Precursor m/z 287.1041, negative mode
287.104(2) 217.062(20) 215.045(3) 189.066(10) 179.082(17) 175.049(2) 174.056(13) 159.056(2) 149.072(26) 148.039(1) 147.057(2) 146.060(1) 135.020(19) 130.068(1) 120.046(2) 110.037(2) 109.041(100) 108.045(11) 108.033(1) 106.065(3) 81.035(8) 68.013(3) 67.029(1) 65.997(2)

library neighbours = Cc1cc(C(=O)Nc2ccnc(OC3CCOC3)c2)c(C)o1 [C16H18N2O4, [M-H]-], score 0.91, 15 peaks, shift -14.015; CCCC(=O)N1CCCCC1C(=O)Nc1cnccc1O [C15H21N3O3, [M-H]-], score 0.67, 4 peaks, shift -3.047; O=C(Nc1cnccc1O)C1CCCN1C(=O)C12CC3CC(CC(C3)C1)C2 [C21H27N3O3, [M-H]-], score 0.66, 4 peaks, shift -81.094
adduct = [M-H]-
formula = C15H16N2O4
fragments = 217.062 C11H9N2O3-; 189.066 C10H9N2O2-; 179.082 C9H11N2O2-; 174.056 C10H8NO2-; 149.072 C8H9N2O-; 135.020 C6H3N2O2-; 109.041 C5H5N2O-; 108.045 C6H6NO-
rdbe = 9
smiles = Cc1occc1C(=O)Nc1ccnc(OC2CCOC2)c1
name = 2-methyl-N-[2-(oxolan-3-yloxy)pyridin-4-yl]furan-3-carboxamide
instrument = Bruker timsTOF Pro 2
collision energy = 40 eV
ccs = 173.5
